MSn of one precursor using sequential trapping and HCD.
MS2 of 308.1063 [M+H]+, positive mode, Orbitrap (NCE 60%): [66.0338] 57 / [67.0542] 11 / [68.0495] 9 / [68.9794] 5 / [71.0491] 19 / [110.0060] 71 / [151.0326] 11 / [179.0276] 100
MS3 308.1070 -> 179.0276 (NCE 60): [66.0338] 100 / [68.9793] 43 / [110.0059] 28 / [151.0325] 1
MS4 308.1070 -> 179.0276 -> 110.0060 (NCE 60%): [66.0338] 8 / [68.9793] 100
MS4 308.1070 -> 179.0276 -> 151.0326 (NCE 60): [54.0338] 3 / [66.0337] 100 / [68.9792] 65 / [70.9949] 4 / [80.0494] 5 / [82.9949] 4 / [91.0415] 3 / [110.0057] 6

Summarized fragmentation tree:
C14H18N3O3S+ -(C6H11NO2)-> C8H7N2OS+ -(CO)-> C7H7N2S+
- Formula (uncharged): C14H17N3O3S
- Annotated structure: Cc1nn(C)c2sc(C(=O)N3CCC(CC(=O)O)C3)cc12
